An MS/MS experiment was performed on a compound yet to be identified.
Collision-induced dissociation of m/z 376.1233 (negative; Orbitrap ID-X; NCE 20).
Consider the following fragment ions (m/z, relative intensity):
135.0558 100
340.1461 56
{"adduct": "[M+Cl]-", "formula": "C19H20FN3O2", "smiles": "NC(=O)c1ccc(NC(=O)N2CCCC2Cc2ccc(F)cc2)cc1"}
